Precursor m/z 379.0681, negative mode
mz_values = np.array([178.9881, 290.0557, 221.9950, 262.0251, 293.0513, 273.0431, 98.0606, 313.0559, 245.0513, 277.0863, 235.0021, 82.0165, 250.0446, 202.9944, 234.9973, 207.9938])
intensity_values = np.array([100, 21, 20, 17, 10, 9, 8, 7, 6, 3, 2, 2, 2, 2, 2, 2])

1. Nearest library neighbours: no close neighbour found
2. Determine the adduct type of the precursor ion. [M+HCOO]-
3. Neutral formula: C14H14ClF3N2O2
4. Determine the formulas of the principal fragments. 313.0559 C14H12ClF2N2O2-, 290.0557 C13H12ClF3NO-, 273.0431 C14H10ClN2O2-, 262.0251 C11H8ClF3NO-, 221.9950 C8H4ClF3NO-, 178.9881 C7H3ClF3-, 98.0606 C5H8NO-
5. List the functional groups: amide, benzene ring, pyrrolidine, trifluoromethyl, aryl chloride
6. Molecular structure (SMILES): CC1CN(C(=O)c2ccc(Cl)c(C(F)(F)F)c2)CC1C(N)=O
7. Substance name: (3S,4S)-1-[4-chloro-3-(trifluoromethyl)benzoyl]-4-methylpyrrolidine-3-carboxamide
8. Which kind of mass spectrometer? Bruker timsTOF Pro 2
9. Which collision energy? 40 eV
10. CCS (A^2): 180.6
